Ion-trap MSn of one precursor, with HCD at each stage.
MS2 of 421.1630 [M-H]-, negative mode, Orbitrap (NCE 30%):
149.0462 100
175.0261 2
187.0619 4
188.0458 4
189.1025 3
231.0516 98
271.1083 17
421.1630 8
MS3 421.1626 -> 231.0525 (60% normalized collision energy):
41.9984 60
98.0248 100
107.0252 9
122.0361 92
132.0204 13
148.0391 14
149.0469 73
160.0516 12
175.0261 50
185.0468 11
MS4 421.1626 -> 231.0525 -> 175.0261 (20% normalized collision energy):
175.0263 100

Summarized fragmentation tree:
C21H21N6O4- -(C11H14N2O)-> C10H7N4O3- -(C3H4O)-> C7H3N4O2-
Question: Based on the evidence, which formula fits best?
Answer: C21H22N6O4
Question: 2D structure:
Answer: c1cc(N2CCN(C(=O)CCC(=O)Nc3ccc4[nH]c(=O)[nH]c4n3)CC2=O)ccc1C
